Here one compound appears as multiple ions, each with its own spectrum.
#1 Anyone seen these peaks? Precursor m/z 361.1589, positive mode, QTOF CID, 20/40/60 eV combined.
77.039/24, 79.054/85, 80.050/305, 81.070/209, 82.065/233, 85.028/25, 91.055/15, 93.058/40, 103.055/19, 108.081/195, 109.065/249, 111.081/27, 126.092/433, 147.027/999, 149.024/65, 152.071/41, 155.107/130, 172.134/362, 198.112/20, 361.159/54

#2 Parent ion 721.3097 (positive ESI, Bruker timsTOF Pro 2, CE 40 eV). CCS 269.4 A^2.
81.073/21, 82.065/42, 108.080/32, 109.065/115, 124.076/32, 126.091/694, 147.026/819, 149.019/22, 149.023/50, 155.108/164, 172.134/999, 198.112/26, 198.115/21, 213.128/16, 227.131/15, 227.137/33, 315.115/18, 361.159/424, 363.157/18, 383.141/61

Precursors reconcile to 360.1516 from 361.1589 as [M+H]+; 360.1512 from 721.3097 as [2M+H]+.
{"formula": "C19H24N2O3S", "fragments": "from the [M+H]+ precursor, 172.134 C9H18NO2+, 147.027 C9H7S+, 126.092 C7H12NO+, 109.065 C7H9O+, 80.050 C5H6N+", "smiles": "CCOC1CC(NC(=O)NCc2csc3ccccc23)C12CCCO2"}
